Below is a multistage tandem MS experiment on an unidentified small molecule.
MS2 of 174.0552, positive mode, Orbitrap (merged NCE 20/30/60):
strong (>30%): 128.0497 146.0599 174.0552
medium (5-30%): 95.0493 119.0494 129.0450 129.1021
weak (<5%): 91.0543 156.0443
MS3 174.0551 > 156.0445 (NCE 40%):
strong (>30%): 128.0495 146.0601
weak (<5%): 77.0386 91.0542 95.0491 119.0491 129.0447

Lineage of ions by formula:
C10H8NO2+ -(H2O)-> C10H6NO+
Adduct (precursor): [M+H]+. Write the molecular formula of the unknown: C10H7NO2. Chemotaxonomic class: Organoheterocyclic compounds > Quinolines and derivatives > Quinoline carboxylic acids. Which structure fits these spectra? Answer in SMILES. O=C(O)c1ccc2ccccc2n1. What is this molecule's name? Quinoline-2-carboxylic acid.
